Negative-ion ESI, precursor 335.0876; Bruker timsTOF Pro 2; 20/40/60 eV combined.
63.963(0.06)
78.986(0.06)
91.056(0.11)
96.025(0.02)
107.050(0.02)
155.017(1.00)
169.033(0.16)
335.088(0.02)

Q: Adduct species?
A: [M-H]-
Q: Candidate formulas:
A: C16H17FN2O3S (+1.4 ppm), C14H19F2O5P (+3.2 ppm), C10H19F3N2O5S (-5.4 ppm), C9H22FN2O6PS (+8.5 ppm); 93 CHNOPSFCl formulas within 10 ppm
Q: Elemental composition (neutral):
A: C16H17FN2O3S
Q: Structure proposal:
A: Cc1ccc(S(=O)(=O)CC(C)NC(=O)c2ccncc2F)cc1
Q: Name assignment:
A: 3-fluoro-N-[1-(4-methylbenzenesulfonyl)propan-2-yl]pyridine-4-carboxamide
